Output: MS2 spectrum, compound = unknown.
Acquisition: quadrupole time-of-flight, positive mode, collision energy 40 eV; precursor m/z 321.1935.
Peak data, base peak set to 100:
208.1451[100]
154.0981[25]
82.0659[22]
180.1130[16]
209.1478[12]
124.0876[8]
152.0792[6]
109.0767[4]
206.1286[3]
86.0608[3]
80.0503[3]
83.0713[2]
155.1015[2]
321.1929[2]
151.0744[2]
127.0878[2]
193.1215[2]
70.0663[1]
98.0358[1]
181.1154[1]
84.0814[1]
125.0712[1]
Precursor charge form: [M+H]+. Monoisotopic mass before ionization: 320.1848. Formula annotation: C16H24N4O3. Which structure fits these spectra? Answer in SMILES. CC(C)(C)c1nc(N2CCC(N3C(=O)CCCC3=O)CC2)no1.
